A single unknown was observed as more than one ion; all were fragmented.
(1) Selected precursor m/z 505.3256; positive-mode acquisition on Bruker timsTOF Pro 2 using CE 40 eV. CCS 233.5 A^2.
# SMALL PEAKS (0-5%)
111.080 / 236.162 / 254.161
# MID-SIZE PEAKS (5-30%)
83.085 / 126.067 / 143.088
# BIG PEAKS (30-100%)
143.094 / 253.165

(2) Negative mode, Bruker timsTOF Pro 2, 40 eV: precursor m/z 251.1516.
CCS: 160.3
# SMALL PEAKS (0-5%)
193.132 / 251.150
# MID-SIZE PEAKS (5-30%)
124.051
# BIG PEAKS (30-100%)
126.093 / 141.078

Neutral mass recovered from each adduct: 252.1592 from 505.3256 as [2M+H]+, 252.1589 from 251.1516 as [M-H]-.
formula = C12H20N4O2
fragments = from the [2M+H]+ precursor, 253.165 C12H21N4O2+; 143.094 C5H11N4O+; 126.067 C5H8N3O+; 83.085 C6H11+
smiles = O=C(NCCCc1n[nH]c(=O)[nH]1)C1CCCCC1
